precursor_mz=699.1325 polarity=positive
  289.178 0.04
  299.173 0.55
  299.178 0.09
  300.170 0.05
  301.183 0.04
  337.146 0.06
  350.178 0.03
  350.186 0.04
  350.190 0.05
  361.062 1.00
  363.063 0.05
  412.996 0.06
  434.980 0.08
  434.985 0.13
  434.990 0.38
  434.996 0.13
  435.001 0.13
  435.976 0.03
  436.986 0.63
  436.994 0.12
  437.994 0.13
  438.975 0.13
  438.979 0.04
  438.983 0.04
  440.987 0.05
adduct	[2M+Na]+
formula	C18H14N2O3S
rdbe	13
instrument	Bruker timsTOF Pro 2
collision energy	40 eV
ccs	255.8
